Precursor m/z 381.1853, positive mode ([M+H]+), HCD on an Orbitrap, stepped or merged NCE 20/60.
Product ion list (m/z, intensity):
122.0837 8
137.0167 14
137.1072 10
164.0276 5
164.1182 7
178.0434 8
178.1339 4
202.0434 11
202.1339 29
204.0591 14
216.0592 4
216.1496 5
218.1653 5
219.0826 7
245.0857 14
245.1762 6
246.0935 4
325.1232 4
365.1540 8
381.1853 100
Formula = C20H24N6S
Smiles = CC(C)(C)c1ccc(N2CC3CN(c4nc5cnccc5s4)CC3C2)nn1
